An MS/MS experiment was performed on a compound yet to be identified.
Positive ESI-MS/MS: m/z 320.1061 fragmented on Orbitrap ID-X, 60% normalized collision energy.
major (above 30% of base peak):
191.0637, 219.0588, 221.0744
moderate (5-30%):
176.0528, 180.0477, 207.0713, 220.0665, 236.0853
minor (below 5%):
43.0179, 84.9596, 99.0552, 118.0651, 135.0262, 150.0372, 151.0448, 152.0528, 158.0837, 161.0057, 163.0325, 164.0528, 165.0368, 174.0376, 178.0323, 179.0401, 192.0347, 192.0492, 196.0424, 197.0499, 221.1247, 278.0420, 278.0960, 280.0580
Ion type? [M+H]+. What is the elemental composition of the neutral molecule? C15H17N3O3S. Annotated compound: N-Acetyl-N-(2-methyl-4-oxo-5,6,7,8-tetrahydro[1]benzothieno[2,3-d]pyrimidin-3(4H)-yl)acetamide. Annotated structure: CC(=O)N(C(C)=O)n1c(C)nc2sc3c(c2c1=O)CCCC3.
